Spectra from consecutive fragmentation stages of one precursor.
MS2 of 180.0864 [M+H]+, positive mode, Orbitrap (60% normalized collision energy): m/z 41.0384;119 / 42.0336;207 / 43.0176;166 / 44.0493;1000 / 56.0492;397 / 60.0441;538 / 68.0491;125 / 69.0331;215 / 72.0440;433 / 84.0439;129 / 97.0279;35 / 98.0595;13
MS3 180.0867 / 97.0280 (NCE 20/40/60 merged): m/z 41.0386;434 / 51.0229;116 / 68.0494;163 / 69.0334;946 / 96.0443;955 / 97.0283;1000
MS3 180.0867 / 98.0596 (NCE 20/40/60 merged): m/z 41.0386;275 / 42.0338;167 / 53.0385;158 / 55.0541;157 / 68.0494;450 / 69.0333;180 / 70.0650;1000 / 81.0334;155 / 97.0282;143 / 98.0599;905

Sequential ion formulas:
C6H14NO5+, minus CH9NO3 gives C5H5O2+
C6H14NO5+, minus CH6O4 gives C5H8NO+
1. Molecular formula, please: C6H13NO5
2. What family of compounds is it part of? Organooxygen compounds / Carbohydrates and carbohydrate conjugates
3. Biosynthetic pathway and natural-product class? Carbohydrates > Aminosugars and aminoglycosides > Aminosugars
4. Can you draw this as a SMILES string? NC(C=O)C(O)C(O)C(O)CO
5. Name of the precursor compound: (2R,3R,4S,5R)-2-amino-3,4,5,6-tetrahydroxyhexanal
6. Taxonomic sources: Escherichia coli
